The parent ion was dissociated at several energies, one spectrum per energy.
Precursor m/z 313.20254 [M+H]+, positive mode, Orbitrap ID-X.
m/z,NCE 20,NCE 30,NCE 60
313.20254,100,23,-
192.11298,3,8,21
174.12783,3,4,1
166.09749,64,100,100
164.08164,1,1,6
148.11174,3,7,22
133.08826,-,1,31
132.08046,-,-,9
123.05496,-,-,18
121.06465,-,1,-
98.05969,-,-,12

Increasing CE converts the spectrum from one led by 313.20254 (C18H25N4O+) to one led by 166.09749 (C8H12N3O+).
1. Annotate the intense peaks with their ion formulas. 192.11298 C10H14N3O+, 166.09749 C8H12N3O+, 148.11174 C10H14N+, 133.08826 C9H11N+, 123.05496 C6H7N2O+
2. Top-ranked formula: C18H24N4O
3. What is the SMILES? Cc1ccc(C)c(N2CCN(c3nc(=O)c(C)c(C)[nH]3)CC2)c1
